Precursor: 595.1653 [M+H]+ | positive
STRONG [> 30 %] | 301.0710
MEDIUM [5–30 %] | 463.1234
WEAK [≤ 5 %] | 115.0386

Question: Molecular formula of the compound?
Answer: C27H30O15
Question: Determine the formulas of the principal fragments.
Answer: 463.1234 C22H23O11+; 301.0710 C16H13O6+
Question: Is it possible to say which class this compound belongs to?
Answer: Phenylpropanoids and polyketides > Isoflavonoids
Question: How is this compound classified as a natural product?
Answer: Shikimates and Phenylpropanoids / Isoflavonoids
Question: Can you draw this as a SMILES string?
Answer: COc1c(OC2OC(COC3OCC(O)C(O)C3O)C(O)C(O)C2O)cc2occ(-c3ccc(O)cc3)c(=O)c2c1O
Question: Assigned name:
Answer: Tectorigenin 7-O-xylosylglucoside
Question: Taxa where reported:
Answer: Pueraria montana
Question: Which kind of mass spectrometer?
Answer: Orbitrap ID-X
Question: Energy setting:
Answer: NCE 15
